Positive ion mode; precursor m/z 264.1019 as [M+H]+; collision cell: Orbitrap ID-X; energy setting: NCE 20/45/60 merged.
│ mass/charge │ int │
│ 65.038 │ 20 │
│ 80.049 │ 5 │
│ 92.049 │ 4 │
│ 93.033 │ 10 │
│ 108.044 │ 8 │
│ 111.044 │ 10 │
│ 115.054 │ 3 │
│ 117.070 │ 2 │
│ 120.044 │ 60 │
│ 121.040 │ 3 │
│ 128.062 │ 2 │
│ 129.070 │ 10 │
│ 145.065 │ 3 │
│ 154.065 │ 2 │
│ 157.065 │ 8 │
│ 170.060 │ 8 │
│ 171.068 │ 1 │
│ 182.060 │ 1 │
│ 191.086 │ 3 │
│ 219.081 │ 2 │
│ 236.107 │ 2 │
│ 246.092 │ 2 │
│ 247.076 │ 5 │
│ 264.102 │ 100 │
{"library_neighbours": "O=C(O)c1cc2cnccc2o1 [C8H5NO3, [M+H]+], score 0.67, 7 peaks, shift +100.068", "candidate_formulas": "C17H13NO2 (0.0 ppm), C9H14F5NO2 (+0.6 ppm), C9H17N3O4S (+2.5 ppm), C14H14FNO3 (-4.4 ppm), C12H13F4NO (+4.9 ppm); 12 CHNOPSFCl formulas within 5 ppm", "formula": "C17H13NO2", "fragments": "170.060 C11H8NO+, 129.070 C10H9+, 120.044 C7H6NO+, 93.033 C6H5O+, 65.038 C5H5+", "class": "Benzenoids > Naphthalenes > Naphthols and derivatives", "name": "HAMNO", "smiles": "Oc1ccccc1N=Cc1c(O)ccc2ccccc12"}
